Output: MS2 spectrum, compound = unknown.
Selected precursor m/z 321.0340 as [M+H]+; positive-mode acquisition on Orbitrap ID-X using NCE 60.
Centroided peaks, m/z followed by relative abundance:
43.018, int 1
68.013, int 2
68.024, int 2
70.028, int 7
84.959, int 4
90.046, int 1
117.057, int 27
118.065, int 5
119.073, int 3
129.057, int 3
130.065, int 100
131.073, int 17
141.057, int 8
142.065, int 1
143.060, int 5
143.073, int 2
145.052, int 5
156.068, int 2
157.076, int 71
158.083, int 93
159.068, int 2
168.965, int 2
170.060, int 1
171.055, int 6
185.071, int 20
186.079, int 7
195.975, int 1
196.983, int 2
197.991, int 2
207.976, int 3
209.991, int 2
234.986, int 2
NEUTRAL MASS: 320.0273
FORMULA: C13H13BrN4O
RDBE: 9
SMILES: CCn1nncc1C(=O)N1CCc2cc(Br)ccc21
